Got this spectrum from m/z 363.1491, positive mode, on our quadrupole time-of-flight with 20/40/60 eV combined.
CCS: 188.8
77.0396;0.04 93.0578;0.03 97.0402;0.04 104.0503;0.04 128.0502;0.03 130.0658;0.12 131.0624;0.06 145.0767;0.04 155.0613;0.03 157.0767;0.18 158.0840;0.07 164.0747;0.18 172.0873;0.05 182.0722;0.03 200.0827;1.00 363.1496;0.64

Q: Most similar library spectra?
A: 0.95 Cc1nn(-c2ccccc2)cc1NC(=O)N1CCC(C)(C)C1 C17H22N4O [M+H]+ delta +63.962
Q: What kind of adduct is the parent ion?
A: [M+H]+
Q: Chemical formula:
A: C17H22N4O3S
Q: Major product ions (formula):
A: 200.0827 C11H10N3O+, 172.0873 C10H10N3+, 164.0747 C6H14NO2S+, 158.0840 C10H10N2+, 157.0767 C10H9N2+, 145.0767 C9H9N2+, 97.0402 C4H5N2O+, 77.0396 C6H5+
Q: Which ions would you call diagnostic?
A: 77.0396 = phenyl
Q: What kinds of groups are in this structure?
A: sulfone; urea; benzene ring; pyrazole
Q: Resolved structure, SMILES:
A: Cc1nn(-c2ccccc2)cc1NC(=O)N(CCS(C)(=O)=O)C1CC1
